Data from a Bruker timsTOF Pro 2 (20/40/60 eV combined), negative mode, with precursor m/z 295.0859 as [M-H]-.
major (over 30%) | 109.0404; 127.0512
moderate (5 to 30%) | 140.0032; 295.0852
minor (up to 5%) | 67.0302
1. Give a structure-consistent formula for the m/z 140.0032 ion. C7H5ClO-
2. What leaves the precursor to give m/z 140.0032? C7H11N2O2
3. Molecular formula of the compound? C14H17ClN2O3
4. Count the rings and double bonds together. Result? 7
5. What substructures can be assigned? amide; lactam; methoxy; benzene ring; aryl chloride
6. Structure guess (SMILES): C(Cc1ccc(OC)cc1Cl)NC(=O)C1CCC(=O)N1
